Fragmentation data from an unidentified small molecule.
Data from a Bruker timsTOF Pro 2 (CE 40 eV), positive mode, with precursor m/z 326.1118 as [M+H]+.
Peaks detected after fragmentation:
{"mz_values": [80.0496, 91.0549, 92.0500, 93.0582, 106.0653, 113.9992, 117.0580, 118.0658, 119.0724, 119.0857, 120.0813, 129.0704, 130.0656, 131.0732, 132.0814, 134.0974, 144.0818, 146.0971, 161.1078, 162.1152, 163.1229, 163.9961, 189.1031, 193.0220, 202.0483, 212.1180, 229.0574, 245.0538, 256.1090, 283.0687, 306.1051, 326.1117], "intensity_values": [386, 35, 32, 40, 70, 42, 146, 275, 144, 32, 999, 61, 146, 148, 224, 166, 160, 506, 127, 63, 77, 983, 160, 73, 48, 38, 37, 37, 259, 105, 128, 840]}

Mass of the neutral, [M+H]+ basis: 326.1118 - 1.0073 = 325.1045 Da
Elemental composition C15H14F3N3O2 (+2.2 ppm, RDBE 9), picked from 59 formulas within 10 ppm.
Fragment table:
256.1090 C14H14N3O2+, loss of CHF3
163.9961 C5HF3NO2+, loss of C10H14N2
131.0732 C9H9N+, loss of C6H6F3N2O2
130.0656 C9H8N+, loss of C6H7F3N2O2
120.0813 C8H10N+, loss of C7H5F3N2O2
119.0724 C8H9N+, loss of C7H6F3N2O2
80.0496 C5H6N+, loss of C10H9F3N2O2
Assign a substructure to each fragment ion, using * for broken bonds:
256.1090 *c1ocnc1C(=O)N1CCC(c2ccncc2)CC1
163.9961 *C(=O)c1ncoc1C(F)(F)F
80.0496 *c1ccncc1
Taken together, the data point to O=C(c1ncoc1C(F)(F)F)N1CCC(c2ccncc2)CC1 (C15H14F3N3O2).
